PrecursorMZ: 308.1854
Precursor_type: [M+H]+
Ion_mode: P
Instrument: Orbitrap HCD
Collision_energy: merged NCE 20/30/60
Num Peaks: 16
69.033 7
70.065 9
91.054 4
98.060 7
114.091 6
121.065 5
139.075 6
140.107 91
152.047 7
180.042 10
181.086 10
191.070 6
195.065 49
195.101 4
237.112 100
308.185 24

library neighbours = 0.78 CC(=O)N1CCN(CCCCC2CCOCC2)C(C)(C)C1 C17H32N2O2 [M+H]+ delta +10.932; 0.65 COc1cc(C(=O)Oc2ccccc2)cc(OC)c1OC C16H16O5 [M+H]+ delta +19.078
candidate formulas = C17H25NO4 (-0.8 ppm), C10H22FN7O3 (+4.3 ppm), C14H26FNO5 (-4.5 ppm); 9 CHNOPSFCl formulas within 5 ppm
formula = C17H25NO4
fragments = 237.112 C13H17O4+, 195.065 C10H11O4+, 140.107 C8H14NO+
diagnostic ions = 70.065 = pyrrolinium (proline/pyrrolidine immonium)
rdbe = 6
class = Carbonyl compounds
smiles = COc1cc(OC)c(C(=O)CCCN2CCCC2)c(OC)c1
name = Buflomedil
